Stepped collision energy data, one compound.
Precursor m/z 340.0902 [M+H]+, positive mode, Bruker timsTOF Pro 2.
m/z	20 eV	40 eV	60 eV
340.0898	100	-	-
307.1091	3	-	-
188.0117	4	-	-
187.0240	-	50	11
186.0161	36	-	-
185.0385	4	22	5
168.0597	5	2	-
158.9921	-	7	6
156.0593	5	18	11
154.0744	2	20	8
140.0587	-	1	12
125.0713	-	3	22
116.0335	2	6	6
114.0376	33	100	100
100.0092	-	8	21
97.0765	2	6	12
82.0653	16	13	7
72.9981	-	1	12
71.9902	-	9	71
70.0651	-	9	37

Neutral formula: C13H17N5O2S2
Proposed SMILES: Cn1c(CSc2nnc(N3CCCC3)s2)cc(=O)n(C)c1=O
